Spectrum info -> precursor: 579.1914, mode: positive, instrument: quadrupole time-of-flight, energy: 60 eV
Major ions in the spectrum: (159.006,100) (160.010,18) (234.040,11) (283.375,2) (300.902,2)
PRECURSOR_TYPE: [2M+H]+. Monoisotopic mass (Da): 289.0926. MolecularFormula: C13H14F3NO3.
